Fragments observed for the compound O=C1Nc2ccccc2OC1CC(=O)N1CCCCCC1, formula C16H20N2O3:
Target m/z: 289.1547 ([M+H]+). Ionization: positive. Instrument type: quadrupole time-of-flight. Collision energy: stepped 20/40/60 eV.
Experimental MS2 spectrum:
93.035:55[C6H5O+] 100.113:405[C6H14N+] 120.045:999[C7H6NO+] 148.040:678[C8H6NO2+] 190.051:456[C10H8NO3+] 289.155:589[C16H21N2O3+]
